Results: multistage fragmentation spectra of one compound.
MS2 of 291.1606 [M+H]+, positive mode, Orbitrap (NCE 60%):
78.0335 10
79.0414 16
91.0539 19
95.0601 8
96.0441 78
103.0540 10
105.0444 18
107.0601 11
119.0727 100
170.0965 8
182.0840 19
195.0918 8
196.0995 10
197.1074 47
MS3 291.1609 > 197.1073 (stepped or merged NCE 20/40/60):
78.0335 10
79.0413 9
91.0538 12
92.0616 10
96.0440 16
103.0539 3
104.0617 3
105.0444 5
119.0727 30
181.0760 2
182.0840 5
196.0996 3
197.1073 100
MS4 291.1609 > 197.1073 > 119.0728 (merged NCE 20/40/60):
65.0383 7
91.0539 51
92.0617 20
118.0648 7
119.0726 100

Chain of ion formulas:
C18H19N4+ -(C5H6N2)-> C13H13N2+ -(C5H4N)-> C8H9N+
FORMULA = C18H18N4
SMILES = c1ccc(NCc2ccc(CNc3ccccn3)cc2)nc1
